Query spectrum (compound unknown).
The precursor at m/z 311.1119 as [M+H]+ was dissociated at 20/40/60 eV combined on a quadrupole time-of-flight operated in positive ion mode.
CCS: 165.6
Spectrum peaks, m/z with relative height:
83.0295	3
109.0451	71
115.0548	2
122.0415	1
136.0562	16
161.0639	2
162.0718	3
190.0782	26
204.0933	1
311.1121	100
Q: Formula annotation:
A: C14H13F3N4O
Q: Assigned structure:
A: O=C(C(F)F)N1CCn2c(Cc3ccccc3F)nnc2C1
